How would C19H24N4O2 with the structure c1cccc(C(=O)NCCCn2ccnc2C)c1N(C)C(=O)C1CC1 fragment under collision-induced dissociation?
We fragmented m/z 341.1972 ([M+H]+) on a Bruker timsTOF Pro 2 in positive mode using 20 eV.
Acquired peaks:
high (above 30% of base peak): 259.1446, 341.1974
mid (5-30%): 191.1186, 202.0868, 273.1713
low (below 5%): 255.1610
Ion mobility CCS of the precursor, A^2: 172.3
